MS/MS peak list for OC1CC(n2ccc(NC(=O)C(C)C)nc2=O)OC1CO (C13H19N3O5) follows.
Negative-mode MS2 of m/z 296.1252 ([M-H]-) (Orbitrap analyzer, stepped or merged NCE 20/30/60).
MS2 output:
strong (>30%): 41.998 [CNO-] 253.118 [C12H17N2O4-] 296.124 [C13H18N3O5-]
medium (5-30%): 66.034 [C4H4N-] 91.029 [C5H3N2-] 93.045 [C5H5N2-] 163.087
weak (<5%): 135.056 [C7H7N2O-] 180.077 [C8H10N3O2-]
